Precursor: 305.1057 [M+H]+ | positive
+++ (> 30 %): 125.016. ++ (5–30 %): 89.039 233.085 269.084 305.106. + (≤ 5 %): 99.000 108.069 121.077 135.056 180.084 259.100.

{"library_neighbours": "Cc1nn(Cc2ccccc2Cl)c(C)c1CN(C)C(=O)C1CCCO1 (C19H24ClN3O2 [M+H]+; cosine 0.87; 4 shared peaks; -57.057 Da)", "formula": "C16H17ClN2O2", "fragments": "269.084 C16H14ClN2+; 233.085 C13H14ClN2+; 135.056 C7H7N2O+; 125.016 C7H6Cl+; 89.039 C7H5+", "neutral_losses": "H4O2 (two waters) to 269.084", "diagnostic_ions": "125.016 = chlorobenzyl", "groups": "amide, alcohol, aniline nitrogen, benzene ring, aryl chloride", "smiles": "CC(O)C(=O)Nc1ccccc1NCc1ccc(Cl)cc1", "instrument": "Bruker timsTOF Pro 2", "collision_energy": "stepped 20/40/60 eV", "ccs": "167.9"}
